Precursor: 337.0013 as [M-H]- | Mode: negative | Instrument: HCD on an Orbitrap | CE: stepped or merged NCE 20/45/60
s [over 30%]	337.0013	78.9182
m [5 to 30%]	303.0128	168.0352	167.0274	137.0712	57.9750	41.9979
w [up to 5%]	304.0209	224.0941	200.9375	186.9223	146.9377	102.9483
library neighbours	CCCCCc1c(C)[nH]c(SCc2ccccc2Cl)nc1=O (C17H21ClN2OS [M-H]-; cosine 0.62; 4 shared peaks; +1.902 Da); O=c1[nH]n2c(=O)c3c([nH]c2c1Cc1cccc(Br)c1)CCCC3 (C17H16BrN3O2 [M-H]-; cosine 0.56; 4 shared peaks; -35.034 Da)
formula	C14H15BrN2OS
groups	thioether; benzene ring; pyrimidine; aryl bromide
smiles	CCc1c(C)[nH]c(SCc2ccc(Br)cc2)nc1=O
